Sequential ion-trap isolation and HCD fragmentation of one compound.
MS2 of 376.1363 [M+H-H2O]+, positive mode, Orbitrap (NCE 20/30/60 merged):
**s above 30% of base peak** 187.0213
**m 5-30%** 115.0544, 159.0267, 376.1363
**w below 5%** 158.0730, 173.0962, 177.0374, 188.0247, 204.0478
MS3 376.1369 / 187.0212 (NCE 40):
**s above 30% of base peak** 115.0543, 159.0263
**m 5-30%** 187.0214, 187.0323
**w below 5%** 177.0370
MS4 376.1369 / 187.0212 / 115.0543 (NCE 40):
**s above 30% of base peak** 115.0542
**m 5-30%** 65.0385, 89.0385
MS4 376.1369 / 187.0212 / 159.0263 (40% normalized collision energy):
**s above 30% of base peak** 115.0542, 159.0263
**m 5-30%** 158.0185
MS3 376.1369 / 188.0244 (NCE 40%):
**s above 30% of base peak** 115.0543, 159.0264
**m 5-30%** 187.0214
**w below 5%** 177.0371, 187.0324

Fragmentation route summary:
C23H22NO2S+, minus C12H15NO gives C11H7OS+, minus C2OS gives C9H7+
C23H22NO2S+, minus C12H15NO gives C11H7OS+, minus CO gives C10H7S+
formula	C23H23NO3S
smiles	COc1ccc2c(c1)CCCC2(O)CNC(=O)c1ccc(-c2ccsc2)cc1
